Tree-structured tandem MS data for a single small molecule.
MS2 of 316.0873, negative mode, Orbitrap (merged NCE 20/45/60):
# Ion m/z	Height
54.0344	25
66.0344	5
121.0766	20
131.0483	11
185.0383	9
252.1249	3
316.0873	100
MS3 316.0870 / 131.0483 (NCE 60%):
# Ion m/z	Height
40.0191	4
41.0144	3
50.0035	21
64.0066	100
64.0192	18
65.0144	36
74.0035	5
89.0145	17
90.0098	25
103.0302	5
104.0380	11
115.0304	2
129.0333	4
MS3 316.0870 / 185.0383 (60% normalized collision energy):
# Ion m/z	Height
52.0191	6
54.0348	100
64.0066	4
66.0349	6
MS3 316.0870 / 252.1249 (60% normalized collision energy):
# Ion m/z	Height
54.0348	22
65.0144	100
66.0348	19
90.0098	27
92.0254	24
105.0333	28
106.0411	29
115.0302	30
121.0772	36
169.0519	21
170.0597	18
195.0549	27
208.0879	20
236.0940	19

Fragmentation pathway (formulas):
C14H14N5O2S-, minus C7H9N2O2S gives C7H5N3-
C14H14N5O2S-, minus C7H5N3 gives C7H9N2O2S-
1. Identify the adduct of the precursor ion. [M-H]-
2. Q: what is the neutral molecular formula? C14H15N5O2S
3. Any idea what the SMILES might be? Cn1nc(C2CC2)cc1S(=O)(=O)Nc1cccc2[nH]ncc12
4. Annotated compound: 3-cyclopropyl-N-(1H-indazol-4-yl)-1-methyl-1H-pyrazole-5-sulfonamide
